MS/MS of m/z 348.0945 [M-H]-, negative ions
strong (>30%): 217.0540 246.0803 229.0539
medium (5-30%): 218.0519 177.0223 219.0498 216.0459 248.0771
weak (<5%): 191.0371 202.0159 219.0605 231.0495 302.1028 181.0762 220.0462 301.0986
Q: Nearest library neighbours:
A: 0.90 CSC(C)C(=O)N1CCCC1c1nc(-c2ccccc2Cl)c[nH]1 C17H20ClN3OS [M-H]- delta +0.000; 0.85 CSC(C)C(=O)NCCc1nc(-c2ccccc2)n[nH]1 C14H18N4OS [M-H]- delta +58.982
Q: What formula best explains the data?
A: C17H20ClN3OS
Q: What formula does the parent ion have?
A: C17H19ClN3OS-
Q: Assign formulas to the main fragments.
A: 246.0803 C13H13ClN3-, 229.0539 C13H10ClN2-, 217.0540 C12H10ClN2-, 177.0223 C9H6ClN2-
Q: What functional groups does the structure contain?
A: amide, thioether, benzene ring, pyrrolidine, imidazole, aryl chloride
Q: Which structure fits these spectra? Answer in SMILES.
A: CSC(C)C(=O)N1CCCC1c1nc(-c2ccc(Cl)cc2)c[nH]1
Q: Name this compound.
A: 1-{2-[4-(4-chlorophenyl)-1H-imidazol-2-yl]pyrrolidin-1-yl}-2-(methylsulfanyl)propan-1-one
Q: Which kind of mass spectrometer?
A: Bruker timsTOF Pro 2
Q: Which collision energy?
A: 40 eV
Q: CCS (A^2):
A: 184.2
